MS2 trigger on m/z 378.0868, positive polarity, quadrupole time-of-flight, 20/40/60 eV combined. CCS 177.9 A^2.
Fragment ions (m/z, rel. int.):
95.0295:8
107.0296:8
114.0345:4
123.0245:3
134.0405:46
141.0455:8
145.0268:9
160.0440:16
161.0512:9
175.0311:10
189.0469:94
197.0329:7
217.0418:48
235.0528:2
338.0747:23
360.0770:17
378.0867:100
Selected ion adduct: [M+H]+
Which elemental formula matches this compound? C18H11F4N3O2
Top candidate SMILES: c1cc(-n2ccc(=O)c(C(=O)Nc3ccccc3C(F)(F)F)n2)ccc1F
Name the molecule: 1-(4-fluorophenyl)-4-oxo-N-[2-(trifluoromethyl)phenyl]-1,4-dihydropyridazine-3-carboxamide
